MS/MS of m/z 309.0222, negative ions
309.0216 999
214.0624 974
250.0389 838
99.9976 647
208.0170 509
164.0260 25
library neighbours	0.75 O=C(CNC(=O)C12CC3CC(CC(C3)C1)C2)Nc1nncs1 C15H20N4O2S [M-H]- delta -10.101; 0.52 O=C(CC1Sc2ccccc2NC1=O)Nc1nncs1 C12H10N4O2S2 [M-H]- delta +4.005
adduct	[M-H]-
candidate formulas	C12H11ClN4O2S (+1.1 ppm), C11H13Cl2FN2O3 (+2.4 ppm), C9H15Cl2F3N2S (+3.1 ppm); 91 CHNOPSFCl formulas within 10 ppm
formula	C12H11ClN4O2S
precursor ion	C12H10ClN4O2S-
fragments	208.0170 C10H7ClNO2-; 99.9976 C2H2N3S-
smiles	Clc1ccccc1C(=O)NC(C)C(=O)Nc1nncs1
instrument	Bruker timsTOF Pro 2
collision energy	20 eV
ccs	170.8
